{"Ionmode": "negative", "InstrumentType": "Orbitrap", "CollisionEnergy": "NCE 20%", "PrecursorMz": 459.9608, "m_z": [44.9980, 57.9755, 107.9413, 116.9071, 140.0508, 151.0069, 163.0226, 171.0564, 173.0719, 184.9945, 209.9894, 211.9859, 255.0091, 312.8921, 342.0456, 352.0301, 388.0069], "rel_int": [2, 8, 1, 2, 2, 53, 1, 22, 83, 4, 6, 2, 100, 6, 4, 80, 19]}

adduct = [M-H]-
precursor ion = C18H14Cl4N3OS-
fragments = 352.0301 C18H11ClN3OS-, 255.0091 C11H9Cl2N2O-, 173.0719 C10H9N2O-
formula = C18H15Cl4N3OS
smiles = O=C(C=Cc1ccccc1)NC(NC(=S)Nc1ccc(Cl)cc1)C(Cl)(Cl)Cl
